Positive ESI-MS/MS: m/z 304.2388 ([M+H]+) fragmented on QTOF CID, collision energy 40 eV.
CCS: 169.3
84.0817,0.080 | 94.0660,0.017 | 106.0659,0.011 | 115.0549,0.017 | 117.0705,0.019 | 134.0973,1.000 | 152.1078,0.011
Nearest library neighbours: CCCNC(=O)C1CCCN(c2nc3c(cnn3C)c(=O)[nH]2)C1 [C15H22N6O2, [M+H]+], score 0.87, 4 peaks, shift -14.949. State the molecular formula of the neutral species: C18H29N3O. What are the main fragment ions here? 134.0973 C9H12N+, 84.0817 C5H10N+. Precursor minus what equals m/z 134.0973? C9H18N2O. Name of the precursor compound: 2-methyl-2-(phenylamino)-1-{3-[(propan-2-yl)amino]piperidin-1-yl}propan-1-one. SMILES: CC(C)NC1CCCN(C(=O)C(C)(C)Nc2ccccc2)C1.
